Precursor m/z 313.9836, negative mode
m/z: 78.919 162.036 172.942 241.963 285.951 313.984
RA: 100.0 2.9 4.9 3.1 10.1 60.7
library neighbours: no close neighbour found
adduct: [M-H]-
formula: C12H11BrFNO3
diagnostic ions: 78.919 = bromide
groups: carboxylic acid; amide; benzene ring; aryl fluoride; aryl bromide
smiles: O=C(NC1(C(=O)O)CCC1)c1cc(F)ccc1Br
name: 1-(2-bromo-5-fluorobenzamido)cyclobutane-1-carboxylic acid
instrument: Bruker timsTOF Pro 2
collision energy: 20/40/60 eV combined
ccs: 162.3
